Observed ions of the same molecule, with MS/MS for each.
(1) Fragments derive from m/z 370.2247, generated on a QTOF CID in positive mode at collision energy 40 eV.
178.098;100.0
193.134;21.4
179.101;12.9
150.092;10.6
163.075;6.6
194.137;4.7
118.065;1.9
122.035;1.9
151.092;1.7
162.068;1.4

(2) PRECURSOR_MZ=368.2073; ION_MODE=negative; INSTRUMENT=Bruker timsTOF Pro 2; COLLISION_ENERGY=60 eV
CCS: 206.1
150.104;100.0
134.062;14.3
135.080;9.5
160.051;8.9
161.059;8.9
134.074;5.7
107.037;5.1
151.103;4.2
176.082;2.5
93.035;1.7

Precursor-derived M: 369.2174 from 370.2247 as [M+H]+, 369.2146 from 368.2073 as [M-H]-.
1. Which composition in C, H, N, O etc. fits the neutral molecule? C20H27N5O2
2. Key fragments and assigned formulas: from the [M-H]- precursor, 160.051 C8H6N3O-; 150.104 C8H12N3-; 135.080 C9H11O-; 134.074 C7H8N3-; 134.062 C8H8NO-
3. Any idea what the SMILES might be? COc1ccccc1N1CCN(C(=O)Nc2cnc(C(C)(C)C)nc2)CC1
4. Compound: N-(2-tert-butylpyrimidin-5-yl)-4-(2-methoxyphenyl)piperazine-1-carboxamide
